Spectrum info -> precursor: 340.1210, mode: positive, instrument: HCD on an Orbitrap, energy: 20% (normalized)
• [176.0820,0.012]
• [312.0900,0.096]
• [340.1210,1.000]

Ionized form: [M+H]+
Possible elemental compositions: C18H18N3O2P (+0.2 ppm), C19H18ClN3O (-0.3 ppm), C9H15F6N5O2 (+2.2 ppm), C13H19F2NO7 (+2.3 ppm); 32 CHNOPSFCl formulas within 5 ppm
Formula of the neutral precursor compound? C19H18ClN3O
What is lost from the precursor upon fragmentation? C2H4 (ethylene) to 312.0900
Give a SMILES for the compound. O=C(Cc1c[nH]c2ncccc12)NC1(c2ccc(Cl)cc2)CCC1
